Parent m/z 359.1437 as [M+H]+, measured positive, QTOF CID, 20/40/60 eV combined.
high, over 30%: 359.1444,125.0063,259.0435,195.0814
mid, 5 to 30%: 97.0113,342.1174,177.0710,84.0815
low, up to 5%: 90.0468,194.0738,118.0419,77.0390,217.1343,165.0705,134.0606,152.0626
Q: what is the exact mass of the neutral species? 358.1351
Ion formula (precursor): C19H23N2O3S+
Fragment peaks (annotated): 259.0435 C14H11O3S+; 125.0063 C6H5OS+; 97.0113 C5H5S+
Propose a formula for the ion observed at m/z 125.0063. C6H5OS+
Neutral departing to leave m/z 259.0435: C5H12N2
Which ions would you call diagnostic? 84.0815 = tetrahydropyridinium (piperidine type); 77.0390 = phenyl
Which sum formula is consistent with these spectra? C19H22N2O3S
Compute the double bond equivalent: 10
What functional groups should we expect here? amide, sulfone, primary amine, benzene ring, piperidine
Assigned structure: NC1CCCN(C(=O)c2ccccc2CS(=O)(=O)c2ccccc2)C1
